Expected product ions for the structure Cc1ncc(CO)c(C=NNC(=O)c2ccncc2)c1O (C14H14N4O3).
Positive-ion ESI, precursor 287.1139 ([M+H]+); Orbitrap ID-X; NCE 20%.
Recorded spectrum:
	138.0663 | 0.05 (C6H8N3O+)
	150.0550 | 1.00 (C8H8NO2+)
	165.0660 | 0.10 (C8H9N2O2+)
	287.1143 | 0.17 (C14H15N4O3+)
